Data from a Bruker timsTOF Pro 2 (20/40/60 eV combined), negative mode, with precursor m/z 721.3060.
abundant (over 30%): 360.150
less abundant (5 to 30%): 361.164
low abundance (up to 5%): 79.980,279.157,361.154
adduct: [2M-H]-
formula: C17H23N5O2S
smiles: CCc1cc(N2CCC(CS(N)(=O)=O)CC2)nc(-c2ccncc2)n1
